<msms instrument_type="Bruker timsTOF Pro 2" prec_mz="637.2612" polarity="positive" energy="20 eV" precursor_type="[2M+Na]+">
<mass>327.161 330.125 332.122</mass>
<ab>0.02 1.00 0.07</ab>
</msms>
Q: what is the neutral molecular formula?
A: C15H21N3O2S
